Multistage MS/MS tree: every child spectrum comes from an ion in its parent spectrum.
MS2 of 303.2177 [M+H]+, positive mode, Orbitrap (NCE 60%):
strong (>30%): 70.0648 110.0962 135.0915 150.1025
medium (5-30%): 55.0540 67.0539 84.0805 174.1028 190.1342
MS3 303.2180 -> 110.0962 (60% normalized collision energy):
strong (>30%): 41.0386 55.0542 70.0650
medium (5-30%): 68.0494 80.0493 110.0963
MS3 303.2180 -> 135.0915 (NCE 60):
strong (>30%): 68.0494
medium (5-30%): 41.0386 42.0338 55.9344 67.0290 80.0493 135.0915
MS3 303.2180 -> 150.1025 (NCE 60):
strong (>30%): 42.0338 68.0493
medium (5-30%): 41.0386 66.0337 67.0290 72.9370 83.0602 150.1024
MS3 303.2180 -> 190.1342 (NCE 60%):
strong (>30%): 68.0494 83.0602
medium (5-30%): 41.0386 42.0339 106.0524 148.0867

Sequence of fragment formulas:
C17H27N4O+ -(C10H15N3O)-> C7H12N+
C17H27N4O+ -(C9H16N2O)-> C8H11N2+
C17H27N4O+ -(C9H15NO)-> C8H12N3+
C17H27N4O+ -(C6H11NO)-> C11H16N3+
So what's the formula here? C17H26N4O
SMILES: Cc1cc(NC2CCN(C3CCOCC3)C2)nc(C2CC2)n1
